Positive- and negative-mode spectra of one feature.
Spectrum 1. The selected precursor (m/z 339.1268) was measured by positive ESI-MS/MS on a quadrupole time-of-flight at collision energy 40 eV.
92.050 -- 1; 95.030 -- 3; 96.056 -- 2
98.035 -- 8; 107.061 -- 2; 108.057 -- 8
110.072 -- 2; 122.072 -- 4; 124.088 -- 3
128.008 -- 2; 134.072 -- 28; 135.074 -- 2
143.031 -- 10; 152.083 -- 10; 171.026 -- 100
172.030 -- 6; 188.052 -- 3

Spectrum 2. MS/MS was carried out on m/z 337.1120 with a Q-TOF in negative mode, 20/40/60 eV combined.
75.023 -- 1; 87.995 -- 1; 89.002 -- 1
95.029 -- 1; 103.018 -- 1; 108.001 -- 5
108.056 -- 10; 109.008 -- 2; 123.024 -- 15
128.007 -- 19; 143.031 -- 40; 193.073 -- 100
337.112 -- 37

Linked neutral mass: 338.1195 from 339.1268 as [M+H]+; 338.1193 from 337.1120 as [M-H]-
Which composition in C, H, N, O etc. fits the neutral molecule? C15H16F2N4O3
Major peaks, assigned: from the [M+H]+ precursor, 188.052 C8H8F2NO2+; 171.026 C8H5F2O2+; 143.031 C7H5F2O+; 122.072 C6H8N3+; 98.035 C3H4N3O+
Inferred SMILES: O1C(CNC(=O)c2c(F)ccc(OC)c2F)CCC1c1ncn[nH]1
Compound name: 2,6-difluoro-3-methoxy-N-{[(2R,5S)-5-(1H-1,2,4-triazol-5-yl)oxolan-2-yl]methyl}benzamide
